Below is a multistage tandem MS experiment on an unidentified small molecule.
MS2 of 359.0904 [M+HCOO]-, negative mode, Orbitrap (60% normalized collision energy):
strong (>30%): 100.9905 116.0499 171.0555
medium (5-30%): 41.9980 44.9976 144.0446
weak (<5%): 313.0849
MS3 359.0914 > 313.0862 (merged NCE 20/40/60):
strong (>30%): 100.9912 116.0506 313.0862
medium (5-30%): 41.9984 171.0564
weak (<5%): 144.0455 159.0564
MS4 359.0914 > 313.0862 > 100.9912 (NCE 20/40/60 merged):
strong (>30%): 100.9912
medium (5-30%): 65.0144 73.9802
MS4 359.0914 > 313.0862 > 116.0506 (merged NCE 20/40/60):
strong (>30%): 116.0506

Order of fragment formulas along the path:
C17H16ClN4O3- -(CH2O2)-> C16H14ClN4O- -(C13H12N2O)-> C3H2ClN2-
C17H16ClN4O3- -(CH2O2)-> C16H14ClN4O- -(C8H8ClN3O)-> C8H6N-
1. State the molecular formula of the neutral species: C16H15ClN4O
2. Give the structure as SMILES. O=C(c1cc2ccccc2[nH]1)N1CC(Cn2cc(Cl)cn2)C1
